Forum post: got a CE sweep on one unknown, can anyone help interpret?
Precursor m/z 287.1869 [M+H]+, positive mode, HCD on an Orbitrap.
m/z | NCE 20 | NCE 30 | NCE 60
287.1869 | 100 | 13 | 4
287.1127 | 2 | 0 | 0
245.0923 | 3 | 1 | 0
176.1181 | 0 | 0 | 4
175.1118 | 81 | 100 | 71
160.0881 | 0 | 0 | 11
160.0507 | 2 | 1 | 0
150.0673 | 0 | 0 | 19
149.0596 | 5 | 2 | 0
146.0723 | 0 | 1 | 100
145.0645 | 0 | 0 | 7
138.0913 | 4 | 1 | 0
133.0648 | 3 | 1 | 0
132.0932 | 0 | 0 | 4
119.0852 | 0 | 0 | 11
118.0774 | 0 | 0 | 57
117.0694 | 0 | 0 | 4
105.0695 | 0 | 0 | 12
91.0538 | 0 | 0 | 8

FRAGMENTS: 175.1118 C12H15O+, 119.0852 C9H11+, 118.0774 C9H10+
FORMULA: C16H22N4O
SMILES: CCn1cnnc1NC(=O)c1ccc(C(C)(C)CC)cc1
NAME: N-(4-ethyl-4H-1,2,4-triazol-3-yl)-4-(2-methylbutan-2-yl)benzamide
